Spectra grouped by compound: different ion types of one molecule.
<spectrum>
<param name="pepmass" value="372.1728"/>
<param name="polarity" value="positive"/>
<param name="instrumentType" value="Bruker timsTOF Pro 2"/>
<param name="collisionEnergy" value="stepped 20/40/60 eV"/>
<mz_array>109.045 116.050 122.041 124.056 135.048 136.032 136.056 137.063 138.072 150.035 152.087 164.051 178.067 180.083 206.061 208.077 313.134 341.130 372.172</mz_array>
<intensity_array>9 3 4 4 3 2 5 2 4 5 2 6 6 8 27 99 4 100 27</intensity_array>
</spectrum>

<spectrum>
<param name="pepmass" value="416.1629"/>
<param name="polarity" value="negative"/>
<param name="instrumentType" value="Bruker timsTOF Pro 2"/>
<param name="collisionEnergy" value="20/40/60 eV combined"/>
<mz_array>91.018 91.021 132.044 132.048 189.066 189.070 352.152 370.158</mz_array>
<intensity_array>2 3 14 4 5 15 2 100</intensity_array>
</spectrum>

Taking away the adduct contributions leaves 371.1655 from 372.1728 as [M+H]+; 371.1647 from 416.1629 as [M+HCOO]-.
Q: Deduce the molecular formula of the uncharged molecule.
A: C20H22FN3O3
Q: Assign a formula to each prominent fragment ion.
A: from the [M+HCOO]- precursor, 370.158 C20H21FN3O3-, 189.066 C10H9N2O2-, 132.044 C8H6NO-
Q: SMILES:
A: CNC(=O)c1ccc(C)c(NC(=O)c2ccc(N3CCOCC3)c(F)c2)c1
Q: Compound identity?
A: 3-fluoro-N-[2-methyl-5-(methylcarbamoyl)phenyl]-4-(morpholin-4-yl)benzamide
